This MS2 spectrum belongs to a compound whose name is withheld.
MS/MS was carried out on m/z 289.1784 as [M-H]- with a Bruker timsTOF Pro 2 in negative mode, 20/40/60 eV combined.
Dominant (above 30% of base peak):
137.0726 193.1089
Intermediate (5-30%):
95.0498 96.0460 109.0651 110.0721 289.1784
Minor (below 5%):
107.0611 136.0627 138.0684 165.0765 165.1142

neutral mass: 290.1855
precursor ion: C14H21N6O-
fragments: 193.1089 C9H13N4O-; 137.0726 C7H9N2O-; 110.0721 C5H8N3-
formula: C14H22N6O
rdbe: 7
groups: tertiary amine; morpholine; pyrazole
smiles: C(C)c1nc(CN2CCOCC2c2c(C)n[nH]c2C)n[nH]1
